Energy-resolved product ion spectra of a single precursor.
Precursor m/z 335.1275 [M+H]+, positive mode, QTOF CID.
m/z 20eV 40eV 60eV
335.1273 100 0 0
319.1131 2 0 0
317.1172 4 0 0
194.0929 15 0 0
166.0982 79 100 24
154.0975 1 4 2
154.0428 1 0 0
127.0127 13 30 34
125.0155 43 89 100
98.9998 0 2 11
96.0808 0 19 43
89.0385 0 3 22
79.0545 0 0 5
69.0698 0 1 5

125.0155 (C7H6Cl+) becomes the base peak at high energy, while 335.1273 (C16H20ClN4O2+) holds that role at low energy.
fragments	194.0929 C9H12N3O2+, 166.0982 C8H12N3O+, 125.0155 C7H6Cl+, 89.0385 C7H5+
formula	C16H19ClN4O2
smiles	O=C(Cn1nc2n(c1=O)CCCCC2)NCc1ccccc1Cl
